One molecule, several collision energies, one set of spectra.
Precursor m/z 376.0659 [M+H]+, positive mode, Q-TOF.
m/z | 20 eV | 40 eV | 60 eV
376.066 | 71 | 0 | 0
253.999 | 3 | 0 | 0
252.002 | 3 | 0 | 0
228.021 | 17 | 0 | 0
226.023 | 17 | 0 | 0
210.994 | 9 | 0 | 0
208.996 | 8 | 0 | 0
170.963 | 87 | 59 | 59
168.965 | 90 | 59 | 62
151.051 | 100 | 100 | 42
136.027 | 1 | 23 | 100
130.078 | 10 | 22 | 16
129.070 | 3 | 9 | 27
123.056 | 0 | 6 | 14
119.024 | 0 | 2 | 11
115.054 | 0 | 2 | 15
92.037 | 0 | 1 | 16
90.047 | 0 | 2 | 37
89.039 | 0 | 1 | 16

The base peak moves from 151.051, C7H7N2O2+, at the lowest energy to 136.027, C6H4N2O2+, at the highest.
State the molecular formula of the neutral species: C17H18BrN3O2. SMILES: COc1ncccc1NC(=O)N1CC(Cc2ccccc2Br)C1.
